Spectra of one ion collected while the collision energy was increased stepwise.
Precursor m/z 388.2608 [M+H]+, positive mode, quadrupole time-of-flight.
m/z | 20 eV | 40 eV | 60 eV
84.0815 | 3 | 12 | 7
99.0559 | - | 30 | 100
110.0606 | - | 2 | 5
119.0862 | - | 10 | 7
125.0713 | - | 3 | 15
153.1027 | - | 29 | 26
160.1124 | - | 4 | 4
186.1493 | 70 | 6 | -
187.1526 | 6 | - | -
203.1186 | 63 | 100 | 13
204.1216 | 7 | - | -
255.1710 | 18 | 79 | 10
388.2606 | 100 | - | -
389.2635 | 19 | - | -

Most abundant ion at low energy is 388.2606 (C22H34N3O3+); at high energy it is 99.0559 (C4H7N2O+).
Q: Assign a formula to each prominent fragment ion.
255.1710 C13H23N2O3+; 203.1186 C12H15N2O+; 186.1493 C10H20NO2+; 153.1027 C8H13N2O+; 125.0713 C6H9N2O+; 119.0862 C9H11+; 99.0559 C4H7N2O+; 84.0815 C5H10N+
Candidate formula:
C22H33N3O3
In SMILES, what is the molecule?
O=C(NCCN1CCc2ccccc2C1)N1CCC(OCC2CCCO2)CC1
